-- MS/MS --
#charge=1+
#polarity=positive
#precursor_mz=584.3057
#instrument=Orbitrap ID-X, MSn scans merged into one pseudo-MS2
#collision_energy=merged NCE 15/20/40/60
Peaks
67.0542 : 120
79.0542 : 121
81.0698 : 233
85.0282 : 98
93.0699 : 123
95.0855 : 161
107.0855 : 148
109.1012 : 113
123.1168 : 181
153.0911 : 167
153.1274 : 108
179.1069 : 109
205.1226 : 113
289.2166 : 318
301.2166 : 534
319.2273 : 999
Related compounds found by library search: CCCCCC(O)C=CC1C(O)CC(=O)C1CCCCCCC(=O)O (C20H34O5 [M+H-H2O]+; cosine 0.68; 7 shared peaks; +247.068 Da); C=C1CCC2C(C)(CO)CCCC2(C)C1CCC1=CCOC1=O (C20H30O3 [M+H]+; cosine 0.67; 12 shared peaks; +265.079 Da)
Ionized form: [M+NH4]+
What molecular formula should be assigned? C29H42O11
Precursor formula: C29H46NO11+
The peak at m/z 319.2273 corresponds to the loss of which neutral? C9H15NO8
Can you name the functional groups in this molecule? carboxylic acid, ester, lactone, alcohol, glycoside
Give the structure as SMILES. O=C(CC(=O)O)OCC1OC(OCC2(C)CCCC3(C)C(CCC4=CCOC4=O)C(=C)CCC23)C(O)C(O)C1O
